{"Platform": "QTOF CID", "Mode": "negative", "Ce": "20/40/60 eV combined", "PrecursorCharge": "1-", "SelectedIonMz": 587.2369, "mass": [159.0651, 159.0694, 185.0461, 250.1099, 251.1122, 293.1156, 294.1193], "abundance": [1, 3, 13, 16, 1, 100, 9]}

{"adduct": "[2M-H]-", "neutral_mass": "294.1229", "formula": "C15H14N6O", "groups": "amide, benzene ring, pyrazole", "smiles": "O=C(Nc1cccc(-c2nnc[nH]2)c1)c1n[nH]c2c1CCC2"}
